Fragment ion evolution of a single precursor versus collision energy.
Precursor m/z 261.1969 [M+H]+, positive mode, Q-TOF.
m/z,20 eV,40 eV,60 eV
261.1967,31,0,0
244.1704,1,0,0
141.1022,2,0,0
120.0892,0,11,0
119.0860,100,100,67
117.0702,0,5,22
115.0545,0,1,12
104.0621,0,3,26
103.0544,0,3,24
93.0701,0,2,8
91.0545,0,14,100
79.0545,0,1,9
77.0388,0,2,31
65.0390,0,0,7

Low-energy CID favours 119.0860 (C9H11+), whereas high-energy CID favours 91.0545 (C7H7+).
Formula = C16H24N2O
Smiles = Cc1cccc(C)c1CNC1CCCCC1C(N)=O
